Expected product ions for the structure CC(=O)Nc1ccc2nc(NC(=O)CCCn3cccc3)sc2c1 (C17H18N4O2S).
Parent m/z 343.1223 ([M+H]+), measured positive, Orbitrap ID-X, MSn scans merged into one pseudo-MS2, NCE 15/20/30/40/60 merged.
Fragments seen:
mass: [68.049, 69.033, 80.049, 118.065, 124.021, 133.063, 136.075, 165.035, 166.043, 167.027, 208.054, 343.123]
RelativeIntensity: [0.06, 0.11, 0.10, 0.09, 0.08, 0.22, 0.39, 0.09, 0.41, 0.12, 1.00, 0.11]
